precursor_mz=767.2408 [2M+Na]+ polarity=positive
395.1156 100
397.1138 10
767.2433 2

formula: C18H20N4O3S
instrument: Bruker timsTOF Pro 2
collision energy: 20 eV
ccs: 262.9
